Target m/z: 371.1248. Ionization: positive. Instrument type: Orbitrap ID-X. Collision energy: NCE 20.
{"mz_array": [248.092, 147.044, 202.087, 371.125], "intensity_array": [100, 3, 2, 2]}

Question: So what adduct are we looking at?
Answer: [M]+
Question: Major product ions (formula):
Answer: 248.092 C13H14NO4+
Question: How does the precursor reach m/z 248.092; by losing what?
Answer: C6H5NO2
Question: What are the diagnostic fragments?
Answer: 147.044 = coumaroyl acylium
Question: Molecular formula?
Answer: C19H19N2O6+
Question: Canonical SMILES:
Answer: O=C(C=Cc1ccc(O)cc1)NC(CC[n+]1cccc(C(=O)O)c1)C(=O)O
